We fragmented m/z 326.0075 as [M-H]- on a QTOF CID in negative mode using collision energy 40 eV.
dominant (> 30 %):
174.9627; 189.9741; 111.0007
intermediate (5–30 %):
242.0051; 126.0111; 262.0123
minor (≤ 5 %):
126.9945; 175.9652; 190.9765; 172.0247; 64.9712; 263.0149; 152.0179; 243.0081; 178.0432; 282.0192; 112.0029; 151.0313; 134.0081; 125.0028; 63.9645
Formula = C11H12ClF2NO4S
Smiles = CCC(F)(F)CNS(=O)(=O)c1ccc(C(=O)O)cc1Cl
